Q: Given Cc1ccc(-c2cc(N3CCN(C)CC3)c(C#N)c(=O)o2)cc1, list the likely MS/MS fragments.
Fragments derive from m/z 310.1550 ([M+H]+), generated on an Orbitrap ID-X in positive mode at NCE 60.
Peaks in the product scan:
Peak m/z|rel. int.
208.075|32
119.060|173
119.049|1000
109.064|99
91.054|176
85.076|218
58.065|128
44.049|35
